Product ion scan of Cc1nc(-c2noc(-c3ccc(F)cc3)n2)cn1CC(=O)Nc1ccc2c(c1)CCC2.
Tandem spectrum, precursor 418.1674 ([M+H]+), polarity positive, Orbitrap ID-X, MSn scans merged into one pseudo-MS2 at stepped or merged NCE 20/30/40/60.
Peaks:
91.054 6 C7H7+
109.040 9
111.055 18
115.054 4 C9H7+
117.070 8 C9H9+
118.065 5 C8H8N+
119.085 4 C9H11+
127.050 11
144.081 34 C10H10N+
146.060 19 C9H8NO+
146.096 35 C10H12N+
148.112 7 C10H14N+
172.076 8 C11H10NO+
282.124 70
300.134 100
418.168 25 C23H21FN5O2+
